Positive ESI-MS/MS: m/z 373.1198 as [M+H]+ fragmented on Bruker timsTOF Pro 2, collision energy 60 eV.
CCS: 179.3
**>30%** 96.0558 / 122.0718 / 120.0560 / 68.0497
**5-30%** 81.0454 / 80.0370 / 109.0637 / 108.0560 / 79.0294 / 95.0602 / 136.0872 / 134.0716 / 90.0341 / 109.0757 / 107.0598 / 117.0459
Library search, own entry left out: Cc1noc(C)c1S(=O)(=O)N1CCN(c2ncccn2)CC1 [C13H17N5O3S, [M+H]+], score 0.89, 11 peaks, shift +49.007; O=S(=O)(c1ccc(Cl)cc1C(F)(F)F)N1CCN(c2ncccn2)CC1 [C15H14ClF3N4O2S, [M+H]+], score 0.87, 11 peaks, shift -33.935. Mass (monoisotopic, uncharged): 372.1117. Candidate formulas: C15H16N8O2S (+2.2 ppm), C22H17ClN4 (-4.4 ppm), C10H22ClF4N4O2P (+5.4 ppm); 134 CHNOPSFCl formulas within 10 ppm. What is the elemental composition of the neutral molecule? C15H16N8O2S. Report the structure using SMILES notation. O=S(=O)(c1cccc(-n2cnnn2)c1)N1CCN(c2cnccn2)CC1. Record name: 2-{4-[3-(1H-1,2,3,4-tetrazol-1-yl)benzenesulfonyl]piperazin-1-yl}pyrazine.
